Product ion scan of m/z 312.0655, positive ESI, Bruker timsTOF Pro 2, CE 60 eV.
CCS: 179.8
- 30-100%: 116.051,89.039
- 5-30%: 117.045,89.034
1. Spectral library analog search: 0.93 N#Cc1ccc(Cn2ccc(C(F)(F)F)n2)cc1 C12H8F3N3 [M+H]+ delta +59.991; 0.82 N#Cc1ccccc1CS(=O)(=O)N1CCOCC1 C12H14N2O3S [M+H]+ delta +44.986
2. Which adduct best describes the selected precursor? [M+H]+
3. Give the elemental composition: C12H13N3O5S
4. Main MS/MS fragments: 116.051 C8H6N+; 89.039 C7H5+
5. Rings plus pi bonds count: 8
6. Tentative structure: N#Cc1ccc(CS(=O)(=O)NCC(=O)NCC(=O)O)cc1
